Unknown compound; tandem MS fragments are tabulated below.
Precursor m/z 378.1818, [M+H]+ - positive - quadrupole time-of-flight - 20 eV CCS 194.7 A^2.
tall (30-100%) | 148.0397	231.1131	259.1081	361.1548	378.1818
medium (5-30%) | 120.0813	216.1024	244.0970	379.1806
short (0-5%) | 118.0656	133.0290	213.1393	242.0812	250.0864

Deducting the [M+H]+ adduct from the precursor gives 378.1818 - 1.0073 = 377.1745 Da.
Got 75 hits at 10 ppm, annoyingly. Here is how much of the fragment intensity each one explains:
C15H23N9OS -0.3 ppm, 92%
C22H23N3O3 +1.5 ppm, 92%
C12H21F2N9O3 +2.6 ppm, 92%
Result: C22H23N3O3 (+1.5 ppm, RDBE 13). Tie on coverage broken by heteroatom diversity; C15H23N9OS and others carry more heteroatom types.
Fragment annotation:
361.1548 C22H21N2O3+, loss of ammonia (H3N)
259.1081 C14H15N2O3+, loss of C8H9N
244.0970 C14H14NO3+, loss of C8H10N2
231.1131 C13H15N2O2+, loss of C9H9NO
216.1024 C13H14NO2+, loss of C9H10N2O
148.0397 C8H6NO2+, loss of C14H18N2O
120.0813 C8H10N+, loss of C14H14N2O3
Substructures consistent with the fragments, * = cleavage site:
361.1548 *C(=O)c1cccc(C(=O)N2CCC(C(=O)N3CCc4ccccc43)CC2)c1
259.1081 *C(=O)C1CCN(C(=O)c2cccc(C(N)=O)c2)CC1
244.0970 *C(=O)c1cccc(C(=O)N2CCC(C(*)=O)CC2)c1
231.1131 *C1CCN(C(=O)c2cccc(C(N)=O)c2)CC1
What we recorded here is 3-[4-(2,3-dihydro-1H-indole-1-carbonyl)piperidine-1-carbonyl]benzamide, with formula C22H23N3O3 and SMILES NC(=O)c1cccc(C(=O)N2CCC(C(=O)N3CCc4ccccc43)CC2)c1.
